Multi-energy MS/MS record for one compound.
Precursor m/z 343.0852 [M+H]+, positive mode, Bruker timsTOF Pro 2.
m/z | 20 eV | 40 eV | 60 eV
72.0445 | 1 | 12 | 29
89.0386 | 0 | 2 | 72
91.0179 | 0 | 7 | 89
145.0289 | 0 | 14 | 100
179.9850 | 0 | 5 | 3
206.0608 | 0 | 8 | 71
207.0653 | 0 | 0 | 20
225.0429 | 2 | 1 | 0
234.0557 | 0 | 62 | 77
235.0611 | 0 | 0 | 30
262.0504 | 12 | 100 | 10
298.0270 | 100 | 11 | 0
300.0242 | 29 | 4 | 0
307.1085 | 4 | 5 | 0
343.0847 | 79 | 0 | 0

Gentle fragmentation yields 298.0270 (C16H9ClNO3+) as the main ion, while stronger fragmentation makes 145.0289 (C9H5O2+) the main ion.
- Give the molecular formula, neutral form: C18H15ClN2O3
- SMILES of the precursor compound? c1c(C(=O)Nc2cc(C(=O)N(C)C)ccc2Cl)oc2ccccc12
